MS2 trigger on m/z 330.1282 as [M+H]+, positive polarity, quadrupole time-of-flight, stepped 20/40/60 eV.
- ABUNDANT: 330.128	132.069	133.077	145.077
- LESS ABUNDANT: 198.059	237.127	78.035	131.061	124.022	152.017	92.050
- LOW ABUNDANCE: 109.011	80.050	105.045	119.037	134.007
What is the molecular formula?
C17H19N3O2S
Canonical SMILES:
c1c(CCNc2ccccc2S(=O)(=O)CC)nc2ccccn12
